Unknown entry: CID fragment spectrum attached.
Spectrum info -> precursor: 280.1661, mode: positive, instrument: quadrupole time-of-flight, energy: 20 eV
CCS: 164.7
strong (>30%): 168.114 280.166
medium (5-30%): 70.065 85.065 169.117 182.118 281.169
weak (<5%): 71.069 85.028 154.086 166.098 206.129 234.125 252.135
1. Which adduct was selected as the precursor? [M+H]+
2. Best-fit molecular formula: C14H21N3O3
3. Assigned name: 3-[1-(2-ethoxycyclopropanecarbonyl)pyrrolidin-2-yl]-5-ethyl-1,2,4-oxadiazole
4. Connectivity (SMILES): CCOC1CC1C(=O)N1CCCC1c1noc(CC)n1
